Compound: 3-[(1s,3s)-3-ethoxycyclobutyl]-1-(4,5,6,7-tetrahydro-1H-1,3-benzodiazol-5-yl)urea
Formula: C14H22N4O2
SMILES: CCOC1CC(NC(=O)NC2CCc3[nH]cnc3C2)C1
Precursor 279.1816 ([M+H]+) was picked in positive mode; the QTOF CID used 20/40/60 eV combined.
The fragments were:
{77.040, 6 | 94.066, 13 C6H8N+ | 95.061, 13 C5H7N2+ | 99.081, 6 C6H11O+ | 104.050, 7 C7H6N+ | 116.108, 7 C6H14NO+ | 121.077, 34 C7H9N2+ | 138.103, 5 C7H12N3+ | 164.083, 100 C8H10N3O+ | 279.182, 35 C14H23N4O2+}
Collision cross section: 175.0
